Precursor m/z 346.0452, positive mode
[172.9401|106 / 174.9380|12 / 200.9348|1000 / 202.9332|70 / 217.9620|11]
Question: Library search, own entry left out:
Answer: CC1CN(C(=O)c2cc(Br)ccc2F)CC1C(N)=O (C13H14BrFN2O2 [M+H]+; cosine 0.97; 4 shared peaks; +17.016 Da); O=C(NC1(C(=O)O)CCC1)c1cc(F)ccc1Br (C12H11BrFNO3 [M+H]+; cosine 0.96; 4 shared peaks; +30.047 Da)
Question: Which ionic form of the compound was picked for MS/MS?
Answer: [M+H]+
Question: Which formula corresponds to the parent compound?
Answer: C14H17BrFNO3
Question: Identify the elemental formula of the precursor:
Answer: C14H18BrFNO3+
Question: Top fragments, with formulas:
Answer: 200.9348 C7H3BrFO+, 172.9401 C6H3BrF+
Question: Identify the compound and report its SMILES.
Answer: c1(Br)cc(F)ccc1C(=O)NC(C(=O)OC)C(C)CC
Question: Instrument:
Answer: Bruker timsTOF Pro 2
Question: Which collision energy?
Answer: 40 eV
Question: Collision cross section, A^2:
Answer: 163.8
